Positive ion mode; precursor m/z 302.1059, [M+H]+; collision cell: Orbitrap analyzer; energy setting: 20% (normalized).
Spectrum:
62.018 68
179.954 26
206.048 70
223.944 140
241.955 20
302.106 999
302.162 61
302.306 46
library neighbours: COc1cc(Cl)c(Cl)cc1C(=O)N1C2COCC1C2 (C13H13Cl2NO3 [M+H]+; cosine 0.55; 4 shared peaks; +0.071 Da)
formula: C16H16ClN3O
fragments: 206.048 C10H9ClN3+
rdbe: 10
groups: amide; benzene ring; pyrimidine; aryl chloride
smiles: O=C(Nc1cnc(-c2cccc(Cl)c2)nc1)C1CCCC1
